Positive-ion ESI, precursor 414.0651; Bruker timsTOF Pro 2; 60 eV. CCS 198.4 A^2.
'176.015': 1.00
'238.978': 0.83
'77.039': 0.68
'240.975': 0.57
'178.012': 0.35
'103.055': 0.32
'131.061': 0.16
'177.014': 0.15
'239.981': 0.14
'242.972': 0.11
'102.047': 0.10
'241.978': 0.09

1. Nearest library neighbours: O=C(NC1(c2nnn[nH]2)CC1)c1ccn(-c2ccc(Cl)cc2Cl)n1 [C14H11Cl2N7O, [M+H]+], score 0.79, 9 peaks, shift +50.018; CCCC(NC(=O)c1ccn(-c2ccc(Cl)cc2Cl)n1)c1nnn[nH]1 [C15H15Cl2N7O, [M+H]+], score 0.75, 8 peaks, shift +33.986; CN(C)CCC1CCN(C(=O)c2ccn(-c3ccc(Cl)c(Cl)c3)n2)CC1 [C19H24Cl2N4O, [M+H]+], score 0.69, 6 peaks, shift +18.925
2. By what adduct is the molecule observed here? [M+H]+
3. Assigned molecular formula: C18H13Cl2N7O
4. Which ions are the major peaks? 238.978 C10H5Cl2N2O+, 77.039 C6H5+
5. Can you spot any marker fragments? 77.039 = phenyl
6. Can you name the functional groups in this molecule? amide, benzene ring, pyrazole, aryl chloride
7. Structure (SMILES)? O=C(NC(c1ccccc1)c1nn[nH]n1)c1ccn(-c2ccc(Cl)cc2Cl)n1
